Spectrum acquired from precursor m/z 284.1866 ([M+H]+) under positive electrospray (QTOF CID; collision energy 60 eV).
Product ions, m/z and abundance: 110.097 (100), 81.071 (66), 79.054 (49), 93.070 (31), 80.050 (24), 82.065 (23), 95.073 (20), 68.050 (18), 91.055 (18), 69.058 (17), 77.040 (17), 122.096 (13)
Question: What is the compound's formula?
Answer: C15H25NO4
Question: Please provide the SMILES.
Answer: O=C(CCOC1CCOCC1)N1CCC(O)(C2CC2)C1
Question: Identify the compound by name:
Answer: 1-(3-cyclopropyl-3-hydroxypyrrolidin-1-yl)-3-(oxan-4-yloxy)propan-1-one
